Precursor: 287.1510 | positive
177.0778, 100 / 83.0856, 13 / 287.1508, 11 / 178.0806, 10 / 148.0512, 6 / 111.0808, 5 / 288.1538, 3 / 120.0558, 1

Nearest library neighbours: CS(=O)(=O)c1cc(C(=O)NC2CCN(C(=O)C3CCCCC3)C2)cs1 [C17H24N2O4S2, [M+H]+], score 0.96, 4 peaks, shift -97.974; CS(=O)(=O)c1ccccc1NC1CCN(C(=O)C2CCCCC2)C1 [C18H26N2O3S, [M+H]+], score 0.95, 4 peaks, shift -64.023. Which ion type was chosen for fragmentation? [M+H]+. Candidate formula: C15H18N4O2. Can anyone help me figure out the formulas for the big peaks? 177.0778 C8H9N4O+; 148.0512 C7H6N3O+; 111.0808 C7H11O+; 83.0856 C6H11+. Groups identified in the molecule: amide; pyridine. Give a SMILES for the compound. CC1(C)CC(C(=O)NCc2nc(-c3ccccn3)no2)C1. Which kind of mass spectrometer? Bruker timsTOF Pro 2. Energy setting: 20 eV. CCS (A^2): 175.5.
